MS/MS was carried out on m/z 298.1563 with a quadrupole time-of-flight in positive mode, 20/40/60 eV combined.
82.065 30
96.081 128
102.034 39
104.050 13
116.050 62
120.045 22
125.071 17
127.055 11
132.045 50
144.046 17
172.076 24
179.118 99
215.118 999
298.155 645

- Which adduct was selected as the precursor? [M+H]+
- How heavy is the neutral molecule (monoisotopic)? 297.1477
- Formula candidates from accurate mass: C11H25Cl2N5 (+1.1 ppm), C10H19N9S (+2.1 ppm), C17H19N3O2 (+4.4 ppm), C12H19F4N3O (+8.7 ppm); 22 CHNOPSFCl formulas within 10 ppm
- Identify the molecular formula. C17H19N3O2
- Major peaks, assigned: 215.118 C13H15N2O+; 179.118 C10H15N2O+; 132.045 C8H6NO+; 116.050 C8H6N+; 96.081 C6H10N+
- Sum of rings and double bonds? 10
- Which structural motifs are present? tertiary amine, nitrile, benzene ring, piperidine
- Name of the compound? 4-({1-[(5-methyl-1,2-oxazol-3-yl)methyl]piperidin-4-yl}oxy)benzonitrile
- Canonical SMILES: Cc1cc(CN2CCC(Oc3ccc(C#N)cc3)CC2)no1
